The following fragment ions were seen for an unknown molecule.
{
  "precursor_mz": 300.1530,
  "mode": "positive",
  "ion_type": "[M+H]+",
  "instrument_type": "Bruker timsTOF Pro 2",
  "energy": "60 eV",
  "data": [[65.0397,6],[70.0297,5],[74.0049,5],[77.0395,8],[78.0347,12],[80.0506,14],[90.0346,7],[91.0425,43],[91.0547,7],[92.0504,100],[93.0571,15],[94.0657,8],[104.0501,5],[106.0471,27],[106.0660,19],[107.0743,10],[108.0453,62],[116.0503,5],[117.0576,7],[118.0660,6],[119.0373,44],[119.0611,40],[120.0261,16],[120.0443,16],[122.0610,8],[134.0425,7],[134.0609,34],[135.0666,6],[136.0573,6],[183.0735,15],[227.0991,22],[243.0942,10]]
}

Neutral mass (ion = [M+H]+): 300.1530 - 1.0073 = 299.1457 Da.
Formula: C14H19F2N3O2, +4.0 ppm, RDBE 6 (one of 26 candidates at 10 ppm).
Fragment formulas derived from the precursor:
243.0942 C11H13F2N2O2+, loss of C3H7N
227.0991 C11H13F2N2O+, loss of C3H7NO
183.0735 C9H9F2N2+, loss of C5H11NO2
120.0261 C4H4F2NO+, loss of C10H16N2O
119.0373 C4H6FNO2+, loss of C10H14FN2
106.0471 C4H6F2N+, loss of C10H14N2O2
91.0425 C3H6FNO+, loss of C11H14FN2O
Candidate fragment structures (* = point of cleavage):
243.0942 *c1ccc(C(=O)N2CCOCC(F)(F)C2)cn1
Structure: CN(C)Cc1ccc(C(=O)N2CCOCC(F)(F)C2)cn1 (C14H19F2N3O2).
